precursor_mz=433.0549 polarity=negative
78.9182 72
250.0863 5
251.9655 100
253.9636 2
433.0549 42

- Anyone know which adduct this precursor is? [M-H]-
- Neutral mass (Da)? 434.0630
- What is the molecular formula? C23H19BrN2O2
- Assigned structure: O=C(Nc1ccccc1Br)C1CC(=O)N(c2ccc3c4c(cccc24)CC3)C1
- MS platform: Orbitrap ID-X
- Energy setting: 20% (normalized)
